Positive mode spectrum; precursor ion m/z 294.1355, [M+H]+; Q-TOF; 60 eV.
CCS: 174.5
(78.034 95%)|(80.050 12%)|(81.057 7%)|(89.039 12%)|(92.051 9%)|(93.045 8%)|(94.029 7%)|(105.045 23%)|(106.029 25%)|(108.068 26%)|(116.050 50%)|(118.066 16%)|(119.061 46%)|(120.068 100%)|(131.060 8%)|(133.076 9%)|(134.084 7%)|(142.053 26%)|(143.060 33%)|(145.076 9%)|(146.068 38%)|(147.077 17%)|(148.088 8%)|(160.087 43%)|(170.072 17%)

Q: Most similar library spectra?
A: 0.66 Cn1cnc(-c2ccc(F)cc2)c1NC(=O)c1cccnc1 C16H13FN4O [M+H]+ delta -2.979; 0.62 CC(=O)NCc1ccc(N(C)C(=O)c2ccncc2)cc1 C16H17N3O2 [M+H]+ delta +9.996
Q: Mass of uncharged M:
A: 293.1277
Q: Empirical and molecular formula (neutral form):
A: C16H15N5O
Q: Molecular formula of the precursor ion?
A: C16H16N5O+
Q: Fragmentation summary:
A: 160.087 C9H10N3+; 143.060 C9H7N2+; 78.034 C5H4N+
Q: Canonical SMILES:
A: Cc1cc(C)n(-c2ccc(NC(=O)c3cccnc3)cn2)n1
Q: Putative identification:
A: N-[6-(3,5-dimethyl-1H-pyrazol-1-yl)pyridin-3-yl]pyridine-3-carboxamide
